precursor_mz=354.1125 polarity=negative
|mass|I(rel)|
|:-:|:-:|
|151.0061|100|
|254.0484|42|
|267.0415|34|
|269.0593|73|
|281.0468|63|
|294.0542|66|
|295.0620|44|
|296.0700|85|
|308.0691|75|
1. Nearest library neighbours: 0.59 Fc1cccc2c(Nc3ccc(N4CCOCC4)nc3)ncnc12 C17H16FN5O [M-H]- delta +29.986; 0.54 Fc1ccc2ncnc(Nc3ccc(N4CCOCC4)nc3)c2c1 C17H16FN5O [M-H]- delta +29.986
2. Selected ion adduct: [M-H]-
3. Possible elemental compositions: C18H18ClN5O (-0.6 ppm), C23H17NO3 (-3.0 ppm), C14H19FN5O3P (-3.3 ppm), C14H24F2NO3PS (+4.3 ppm), C19H13N7O (+4.6 ppm); 38 CHNOPSFCl formulas within 5 ppm
4. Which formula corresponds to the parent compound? C18H18ClN5O
5. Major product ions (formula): 296.0700 C15H11ClN5-, 294.0542 C15H9ClN5-
6. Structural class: Aniline and substituted anilines
7. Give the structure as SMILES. OCCCNc1cc(-c2ccnc(Nc3cccc(Cl)c3)n2)ccn1
8. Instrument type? Orbitrap ID-X
9. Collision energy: 60% (normalized)
